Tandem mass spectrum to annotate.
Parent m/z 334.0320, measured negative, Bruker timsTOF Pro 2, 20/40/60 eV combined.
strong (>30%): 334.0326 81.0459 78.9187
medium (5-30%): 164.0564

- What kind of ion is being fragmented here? [M-H]-
- Formula: C13H14BrN5O
- Putative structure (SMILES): C(NC(=O)c1ccc(C)cc1Br)c1nnnn1C1CC1
